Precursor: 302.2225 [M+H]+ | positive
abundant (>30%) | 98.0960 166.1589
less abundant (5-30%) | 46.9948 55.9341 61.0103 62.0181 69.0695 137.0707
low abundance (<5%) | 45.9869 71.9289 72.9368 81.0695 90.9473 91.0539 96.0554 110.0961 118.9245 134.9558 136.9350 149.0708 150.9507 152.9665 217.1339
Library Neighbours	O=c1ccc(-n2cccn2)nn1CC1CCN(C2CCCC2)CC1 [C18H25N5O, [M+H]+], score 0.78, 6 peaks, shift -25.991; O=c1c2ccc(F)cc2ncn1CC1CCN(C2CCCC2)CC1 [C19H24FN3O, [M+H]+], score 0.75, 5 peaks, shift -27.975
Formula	C18H27N3O
Fragments	166.1589 C11H20N+; 149.0708 C8H9N2O+; 137.0707 C7H9N2O+; 98.0960 C6H12N+; 69.0695 C5H9+
Smiles	O=c1ccc(C2CC2)nn1CC1CCN(C2CCCC2)CC1
Instrument	Orbitrap ID-X
Collision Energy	NCE 60%
